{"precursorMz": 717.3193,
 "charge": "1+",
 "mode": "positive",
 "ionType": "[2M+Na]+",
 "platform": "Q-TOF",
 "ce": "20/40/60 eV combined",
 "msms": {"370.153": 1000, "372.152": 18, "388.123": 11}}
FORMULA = C21H21N3O2
